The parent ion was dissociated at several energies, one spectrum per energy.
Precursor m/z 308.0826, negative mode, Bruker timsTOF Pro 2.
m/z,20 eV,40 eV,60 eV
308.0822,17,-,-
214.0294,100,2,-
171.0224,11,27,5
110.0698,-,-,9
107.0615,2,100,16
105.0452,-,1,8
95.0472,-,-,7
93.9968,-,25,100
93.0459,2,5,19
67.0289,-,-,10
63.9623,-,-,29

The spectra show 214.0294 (C7H8N3O3S-) as the strongest signal at low energy, with 93.9968 (CH4NO2S-) taking its place at high energy.
Adduct: [M-H]-
Fragments: 214.0294 C7H8N3O3S-; 171.0224 C6H7N2O2S-; 93.9968 CH4NO2S-; 93.0459 C5H5N2-; 63.9623 O2S-
Formula: C12H15N5O3S
Name: 6-(methylsulfamoyl)-N-[1-(1H-pyrazol-3-yl)ethyl]pyridine-3-carboxamide
Smiles: CNS(=O)(=O)c1ccc(C(=O)NC(C)c2cc[nH]n2)cn1
